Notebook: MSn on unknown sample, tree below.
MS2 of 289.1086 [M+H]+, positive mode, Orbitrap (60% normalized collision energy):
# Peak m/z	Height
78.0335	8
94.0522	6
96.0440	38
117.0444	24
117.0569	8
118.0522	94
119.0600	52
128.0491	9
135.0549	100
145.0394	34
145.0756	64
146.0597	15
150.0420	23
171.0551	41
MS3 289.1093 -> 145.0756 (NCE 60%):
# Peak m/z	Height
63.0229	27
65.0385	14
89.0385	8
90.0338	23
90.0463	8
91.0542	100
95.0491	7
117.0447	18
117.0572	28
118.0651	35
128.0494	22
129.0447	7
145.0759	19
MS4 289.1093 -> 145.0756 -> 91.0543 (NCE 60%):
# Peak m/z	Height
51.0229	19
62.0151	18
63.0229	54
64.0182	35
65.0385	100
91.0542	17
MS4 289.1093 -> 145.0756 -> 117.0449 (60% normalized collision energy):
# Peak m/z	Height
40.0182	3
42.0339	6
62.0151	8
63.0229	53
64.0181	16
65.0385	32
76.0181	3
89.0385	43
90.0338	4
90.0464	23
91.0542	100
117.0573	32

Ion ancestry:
C17H13N4O+ -(C8H4N2O)-> C9H9N2+ -(C2H2N2)-> C7H7+
C17H13N4O+ -(C8H4N2O)-> C9H9N2+ -(C2H4)-> C7H5N2+
{"formula": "C17H12N4O", "smiles": "O=C(Nc1cnc2ccccc2c1)c1ccc2nccn2c1", "name": "N-(quinolin-3-yl)imidazo[1,2-a]pyridine-6-carboxamide"}
